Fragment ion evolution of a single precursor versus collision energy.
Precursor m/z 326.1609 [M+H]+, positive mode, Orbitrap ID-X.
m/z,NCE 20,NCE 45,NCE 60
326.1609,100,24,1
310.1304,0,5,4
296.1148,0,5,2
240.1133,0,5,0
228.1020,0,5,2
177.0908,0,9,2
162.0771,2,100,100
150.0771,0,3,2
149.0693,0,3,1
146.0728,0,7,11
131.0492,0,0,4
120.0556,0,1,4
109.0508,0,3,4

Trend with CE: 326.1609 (C17H20N5O2+) dominant early, 162.0771 (C7H8N5+) dominant late.
- Which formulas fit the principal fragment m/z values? 162.0771 C7H8N5+; 146.0728 C10H10O+
- Top-ranked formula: C17H19N5O2
- Compound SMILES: COc1cc2c(cc1OC)CN(c1cc(C)nc3ncnn13)CC2
